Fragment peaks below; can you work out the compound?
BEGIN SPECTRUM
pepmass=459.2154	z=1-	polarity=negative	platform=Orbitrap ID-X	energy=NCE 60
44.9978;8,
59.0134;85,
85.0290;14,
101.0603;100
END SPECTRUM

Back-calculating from [M+Cl]-, 459.2154 - 34.9694 yields a neutral mass of 424.2460 Da.
5 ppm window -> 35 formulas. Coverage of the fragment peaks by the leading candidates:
C23H36O7 -0.2 ppm, 100%
C24H40O2S2 -2.3 ppm, 100%
C20H37FO8 -2.9 ppm, 100%
Result: C23H36O7 (-0.2 ppm, RDBE 6). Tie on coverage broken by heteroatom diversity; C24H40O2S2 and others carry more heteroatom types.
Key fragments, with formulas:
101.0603 C5H9O2-, loss of C18H27ClO5
85.0290 C4H5O2-, loss of C19H31ClO5
59.0134 C2H3O2-, loss of C21H33ClO5; acetate or sugar cross-ring ion
44.9978 CHO2-, loss of C22H35ClO5
Substructures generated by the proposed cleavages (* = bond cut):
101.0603 *OC(=O)C(C)CC
59.0134 *CC(=O)O
Taken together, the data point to pravastatin (C23H36O7; CCC(C)C(=O)OC1CC(O)C=C2C=CC(C)C(CCC(O)CC(O)CC(=O)O)C21).
What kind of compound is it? Organic acids and derivatives > Hydroxy acids and derivatives > Medium-chain hydroxy acids and derivatives
Most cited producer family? Trichocomaceae
